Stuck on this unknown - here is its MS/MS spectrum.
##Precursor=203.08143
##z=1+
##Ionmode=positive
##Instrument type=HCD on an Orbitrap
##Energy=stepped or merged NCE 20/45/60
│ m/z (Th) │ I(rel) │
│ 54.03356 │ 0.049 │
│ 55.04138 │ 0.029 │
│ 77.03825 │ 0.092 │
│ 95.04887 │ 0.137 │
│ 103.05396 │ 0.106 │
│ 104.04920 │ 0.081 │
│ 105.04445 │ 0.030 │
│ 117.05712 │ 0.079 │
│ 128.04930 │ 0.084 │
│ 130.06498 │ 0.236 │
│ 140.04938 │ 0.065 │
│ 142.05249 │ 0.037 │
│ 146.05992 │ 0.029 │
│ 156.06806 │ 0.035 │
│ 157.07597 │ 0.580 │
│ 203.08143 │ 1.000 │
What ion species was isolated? [M+H]+. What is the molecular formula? C11H10N2O2. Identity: (1-phenyl-1H-pyrazol-4-yl)acetic acid. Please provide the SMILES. O=C(O)Cc1cnn(-c2ccccc2)c1.
